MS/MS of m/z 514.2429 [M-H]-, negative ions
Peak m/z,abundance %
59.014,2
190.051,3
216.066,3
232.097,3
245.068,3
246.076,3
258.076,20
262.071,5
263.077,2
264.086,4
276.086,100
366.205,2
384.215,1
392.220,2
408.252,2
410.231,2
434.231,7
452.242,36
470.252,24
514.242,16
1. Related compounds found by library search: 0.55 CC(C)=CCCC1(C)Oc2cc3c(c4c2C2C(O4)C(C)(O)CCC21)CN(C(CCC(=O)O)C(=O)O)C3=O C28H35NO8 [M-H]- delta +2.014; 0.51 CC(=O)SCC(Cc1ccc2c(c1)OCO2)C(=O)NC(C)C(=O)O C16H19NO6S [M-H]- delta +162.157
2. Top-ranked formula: C28H37NO8
3. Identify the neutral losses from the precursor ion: CO2 (carbon dioxide) to 470.252
4. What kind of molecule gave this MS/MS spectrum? Carboxylic acids and derivatives / Amino acids, peptides, and analogues
5. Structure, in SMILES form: CC(C)=CCCC(C)=CCCC1(C)Oc2c(c(O)cc3c2CN(C(CCC(=O)O)C(=O)O)C3=O)CC1O
6. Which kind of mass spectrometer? Orbitrap ID-X
7. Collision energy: NCE 30
